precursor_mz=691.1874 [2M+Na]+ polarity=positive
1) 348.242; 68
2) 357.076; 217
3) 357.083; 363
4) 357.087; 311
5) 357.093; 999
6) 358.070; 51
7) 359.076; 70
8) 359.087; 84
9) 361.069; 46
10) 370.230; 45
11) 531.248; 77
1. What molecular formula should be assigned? C16H18N2O4S
2. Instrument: Bruker timsTOF Pro 2
3. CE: 20 eV
4. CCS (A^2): 255.4
